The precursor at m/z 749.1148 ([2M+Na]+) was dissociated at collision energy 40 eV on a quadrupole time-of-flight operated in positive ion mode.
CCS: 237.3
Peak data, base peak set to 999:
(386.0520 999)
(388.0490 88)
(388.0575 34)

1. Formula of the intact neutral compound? C16H14ClN3O5
